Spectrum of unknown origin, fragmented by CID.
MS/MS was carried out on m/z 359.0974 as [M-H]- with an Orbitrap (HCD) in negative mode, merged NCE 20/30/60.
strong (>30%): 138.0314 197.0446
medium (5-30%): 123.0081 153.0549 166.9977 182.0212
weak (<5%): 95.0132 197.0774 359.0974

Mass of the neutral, [M-H]- basis: 359.0974 + 1.0073 = 360.1047 Da
Searched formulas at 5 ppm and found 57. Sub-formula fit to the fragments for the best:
C14H15F3N4O4 +0.4 ppm, 96%
C16H21FO6S +1.1 ppm, 99%
C15H20O10 -2.7 ppm, 99%
C10H17N8O5P -3.5 ppm, 99%
Tie-break: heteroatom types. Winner C15H20O10 (-2.7 ppm, RDBE 6); runner-up C16H21FO6S needs more element kinds.
The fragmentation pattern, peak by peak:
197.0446 C9H9O5-, loss of an anhydrohexose (C6H10O5)
182.0212 C8H6O5-, loss of C7H13O5
153.0549 C8H9O3-, loss of C7H10O7
138.0314 C7H6O3-, loss of C8H13O7
123.0081 C6H3O3-, loss of C9H16O7
Bond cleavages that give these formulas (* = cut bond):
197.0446 *Oc1c(OC)cc(C(=O)O)cc1OC
153.0549 *Oc1c(OC)cc(*)cc1OC
Identify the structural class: Tannins
The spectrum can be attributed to Glucosyringic acid, C15H20O10, COc1cc(C(=O)O)cc(OC)c1OC1OC(CO)C(O)C(O)C1O.
